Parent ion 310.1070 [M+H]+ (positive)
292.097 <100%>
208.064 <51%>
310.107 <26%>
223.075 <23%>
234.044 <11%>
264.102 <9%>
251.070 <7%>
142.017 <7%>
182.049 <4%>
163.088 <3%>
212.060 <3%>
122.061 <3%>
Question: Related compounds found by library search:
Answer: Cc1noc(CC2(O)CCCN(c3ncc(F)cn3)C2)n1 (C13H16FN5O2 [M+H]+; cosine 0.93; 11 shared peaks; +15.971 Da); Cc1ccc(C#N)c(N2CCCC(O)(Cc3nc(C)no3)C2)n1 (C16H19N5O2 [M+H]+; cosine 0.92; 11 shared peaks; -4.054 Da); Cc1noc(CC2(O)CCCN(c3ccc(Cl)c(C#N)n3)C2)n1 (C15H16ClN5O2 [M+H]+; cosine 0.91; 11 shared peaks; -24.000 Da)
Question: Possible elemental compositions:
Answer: C10H16F5NO4 (-0.7 ppm), C13H16ClN5O2 (+1.5 ppm), C7H16F4N5O2P (+6.3 ppm); 47 CHNOPSFCl formulas within 10 ppm
Question: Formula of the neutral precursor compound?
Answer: C13H16ClN5O2
Question: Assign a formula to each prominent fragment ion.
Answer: 292.097 C13H15ClN5O+, 264.102 C12H15ClN5+, 208.064 C10H11ClN3+
Question: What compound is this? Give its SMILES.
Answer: Cc1noc(CC2(O)CCCN(c3ncc(Cl)cn3)C2)n1
Question: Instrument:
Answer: Bruker timsTOF Pro 2
Question: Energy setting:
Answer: 20 eV
Question: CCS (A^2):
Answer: 165.7
